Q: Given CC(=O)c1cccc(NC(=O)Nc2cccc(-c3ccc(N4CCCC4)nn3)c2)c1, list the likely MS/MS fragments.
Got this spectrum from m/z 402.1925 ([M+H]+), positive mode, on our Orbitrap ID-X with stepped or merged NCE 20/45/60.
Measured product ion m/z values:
Tall (30-100%)	267.1235 [C15H15N4O+],402.1928 [C23H24N5O2+]
Medium (5-30%)	198.0659 [C11H8N3O+],241.1444 [C14H17N4+],225.0769 [C12H9N4O+],70.0650 [C4H8N+]
Short (0-5%)	155.0601 [C10H7N2+],156.0680 [C10H8N2+],171.0552,265.1077 [C15H13N4O+],181.0395 [C11H5N2O+]
